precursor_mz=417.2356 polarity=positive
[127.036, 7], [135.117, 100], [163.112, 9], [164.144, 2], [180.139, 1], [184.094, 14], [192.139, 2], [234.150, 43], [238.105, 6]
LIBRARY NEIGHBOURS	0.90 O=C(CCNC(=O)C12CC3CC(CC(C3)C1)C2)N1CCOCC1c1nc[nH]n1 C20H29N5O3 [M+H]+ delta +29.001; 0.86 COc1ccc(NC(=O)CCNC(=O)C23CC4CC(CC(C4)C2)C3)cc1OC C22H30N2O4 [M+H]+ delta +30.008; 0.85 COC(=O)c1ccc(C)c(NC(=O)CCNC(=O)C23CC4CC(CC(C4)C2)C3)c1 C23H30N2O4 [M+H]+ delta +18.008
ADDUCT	[M+H]+
NEUTRAL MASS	416.2275
FORMULA	C24H30F2N2O2
PRECURSOR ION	C24H31F2N2O2+
GROUPS	amide; benzene ring; aryl fluoride
SMILES	O=C(CCNC(=O)C12CC3CC(CC(C3)C1)C2)N(Cc1c(F)cccc1F)C1CC1
INSTRUMENT	Bruker timsTOF Pro 2
COLLISION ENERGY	40 eV
CCS	203.2
